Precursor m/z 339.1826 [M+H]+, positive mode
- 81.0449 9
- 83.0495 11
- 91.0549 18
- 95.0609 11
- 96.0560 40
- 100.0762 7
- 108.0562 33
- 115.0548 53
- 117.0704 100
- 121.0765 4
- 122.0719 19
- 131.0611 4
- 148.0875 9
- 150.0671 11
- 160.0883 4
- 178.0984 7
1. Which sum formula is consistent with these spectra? C19H22N4O2
2. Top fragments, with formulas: 117.0704 C9H9+; 115.0548 C9H7+; 96.0560 C4H6N3+
3. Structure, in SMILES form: O=C(NC1CCOCC1Nc1ccncn1)C1Cc2ccccc2C1
4. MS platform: Bruker timsTOF Pro 2
5. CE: 60 eV
6. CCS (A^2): 183.0
